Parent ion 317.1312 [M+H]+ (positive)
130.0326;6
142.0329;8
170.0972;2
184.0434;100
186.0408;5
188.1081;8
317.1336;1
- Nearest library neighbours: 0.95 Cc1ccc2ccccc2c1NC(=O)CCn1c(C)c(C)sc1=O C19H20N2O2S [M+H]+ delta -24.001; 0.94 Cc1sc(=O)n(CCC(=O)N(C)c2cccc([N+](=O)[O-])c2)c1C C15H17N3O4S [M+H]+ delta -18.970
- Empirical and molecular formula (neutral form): C17H20N2O2S
- SMILES: Cc1sc(=O)n(CCC(=O)Nc2ccc3c(c2)CCC3)c1C
- Instrument: Bruker timsTOF Pro 2
- Energy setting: 20 eV
- CCS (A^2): 177.4
